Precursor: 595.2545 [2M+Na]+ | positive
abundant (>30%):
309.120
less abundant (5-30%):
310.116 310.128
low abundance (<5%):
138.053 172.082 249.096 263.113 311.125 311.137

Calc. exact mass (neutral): 286.1317. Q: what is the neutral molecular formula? C16H18N2O3. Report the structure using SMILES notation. Cc1oc(-c2ccccc2)nc1CN1CCCC1C(=O)O. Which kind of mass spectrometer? Bruker timsTOF Pro 2. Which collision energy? 20/40/60 eV combined. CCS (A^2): 228.5.
